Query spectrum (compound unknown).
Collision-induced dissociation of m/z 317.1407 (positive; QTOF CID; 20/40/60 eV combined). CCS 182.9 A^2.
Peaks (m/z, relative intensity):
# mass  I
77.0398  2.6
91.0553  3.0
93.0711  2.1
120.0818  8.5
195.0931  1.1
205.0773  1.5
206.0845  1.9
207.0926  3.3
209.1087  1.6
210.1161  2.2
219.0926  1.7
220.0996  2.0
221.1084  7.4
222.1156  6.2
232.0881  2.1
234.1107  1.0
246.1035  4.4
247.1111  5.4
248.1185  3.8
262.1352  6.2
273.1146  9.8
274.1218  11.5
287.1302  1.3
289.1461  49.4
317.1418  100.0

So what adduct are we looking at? [M+H]+. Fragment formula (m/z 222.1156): C15H14N2+. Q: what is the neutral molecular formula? C19H16N4O. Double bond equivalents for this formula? 14. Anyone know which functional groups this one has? benzene ring, imidazole. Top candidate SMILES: Cc1ccc(C)c2[nH]c(-c3ccc(Oc4cnccn4)cc3)nc12.
